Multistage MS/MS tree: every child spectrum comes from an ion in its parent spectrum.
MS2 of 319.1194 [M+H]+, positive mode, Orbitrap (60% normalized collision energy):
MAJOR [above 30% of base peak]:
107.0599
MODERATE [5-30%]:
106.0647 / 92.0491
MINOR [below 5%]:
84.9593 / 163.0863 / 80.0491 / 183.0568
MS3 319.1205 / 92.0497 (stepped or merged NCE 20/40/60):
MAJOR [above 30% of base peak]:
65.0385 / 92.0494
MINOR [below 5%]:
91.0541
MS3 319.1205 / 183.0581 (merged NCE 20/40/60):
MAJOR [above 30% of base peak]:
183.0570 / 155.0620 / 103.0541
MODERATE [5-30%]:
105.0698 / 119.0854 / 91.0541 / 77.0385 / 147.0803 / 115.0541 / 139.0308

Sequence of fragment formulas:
C17H20ClN2O2+, minus C11H14ClNO2 gives C6H6N+
C17H20ClN2O2+, minus C7H8N2O gives C10H12ClO+
Molecular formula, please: C17H19ClN2O2. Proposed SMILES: Cc1cc(OC(C)C(=O)NCc2cccnc2)cc(C)c1Cl.
